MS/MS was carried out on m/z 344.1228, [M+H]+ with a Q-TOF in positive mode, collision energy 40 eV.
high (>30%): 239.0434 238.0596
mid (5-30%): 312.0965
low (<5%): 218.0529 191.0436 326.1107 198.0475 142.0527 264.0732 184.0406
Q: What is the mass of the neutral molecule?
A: 343.1144
Q: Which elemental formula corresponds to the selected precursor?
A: C15H17F3N3O3+
Q: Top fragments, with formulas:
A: 312.0965 C14H13F3N3O2+, 239.0434 C11H6F3N2O+, 238.0596 C11H7F3N3+
Q: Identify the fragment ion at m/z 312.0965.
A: C14H13F3N3O2+
Q: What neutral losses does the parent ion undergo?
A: CH4O (methanol) to 312.0965
Q: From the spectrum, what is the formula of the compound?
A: C15H16F3N3O3
Q: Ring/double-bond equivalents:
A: 8
Q: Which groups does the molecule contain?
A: amide, alcohol, methoxy, benzene ring, pyrazole, trifluoromethyl
Q: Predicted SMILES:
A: COCC(CO)NC(=O)c1ccn(-c2cccc(C(F)(F)F)c2)n1
